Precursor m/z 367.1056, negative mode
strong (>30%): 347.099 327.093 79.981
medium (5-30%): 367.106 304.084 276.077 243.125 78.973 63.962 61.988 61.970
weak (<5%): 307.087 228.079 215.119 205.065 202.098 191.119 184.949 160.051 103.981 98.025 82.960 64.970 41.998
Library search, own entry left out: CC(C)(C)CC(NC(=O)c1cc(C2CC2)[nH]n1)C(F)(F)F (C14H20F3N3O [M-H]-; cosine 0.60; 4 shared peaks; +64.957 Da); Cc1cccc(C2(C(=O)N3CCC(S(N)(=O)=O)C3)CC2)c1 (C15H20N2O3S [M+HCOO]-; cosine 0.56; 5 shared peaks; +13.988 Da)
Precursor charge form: [M-H]-
Based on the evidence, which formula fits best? C13H19F3N4O3S
Which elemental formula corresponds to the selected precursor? C13H18F3N4O3S-
Class-specific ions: 41.998 = cyanate
Proposed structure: Cc1nn(CC(F)(F)F)cc1C(=O)N1CCCC(CS(N)(=O)=O)C1
Instrument: Orbitrap ID-X
Collision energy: NCE 20/30/60 merged
